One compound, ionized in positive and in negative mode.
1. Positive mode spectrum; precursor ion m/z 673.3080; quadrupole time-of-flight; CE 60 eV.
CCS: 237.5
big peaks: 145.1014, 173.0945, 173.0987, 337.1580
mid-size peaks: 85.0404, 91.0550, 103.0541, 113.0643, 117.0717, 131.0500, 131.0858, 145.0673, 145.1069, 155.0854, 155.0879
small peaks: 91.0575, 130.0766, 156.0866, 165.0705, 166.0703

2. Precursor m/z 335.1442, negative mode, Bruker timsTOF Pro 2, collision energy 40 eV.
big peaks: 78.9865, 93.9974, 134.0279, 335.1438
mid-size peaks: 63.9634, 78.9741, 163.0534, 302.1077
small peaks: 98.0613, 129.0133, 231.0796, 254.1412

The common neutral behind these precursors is 336.1504 from 673.3080 as [2M+H]+, 336.1515 from 335.1442 as [M-H]-.
1. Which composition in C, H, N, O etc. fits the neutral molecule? C17H24N2O3S
2. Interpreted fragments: from the [2M+H]+ precursor, 337.1580 C17H25N2O3S+; 173.0945 C12H13O+; 145.1014 C11H13+; 131.0858 C10H11+; 91.0550 C7H7+
3. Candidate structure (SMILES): CS(=O)(=O)NC1CCN(C(=O)C2(CCc3ccccc3)CC2)C1
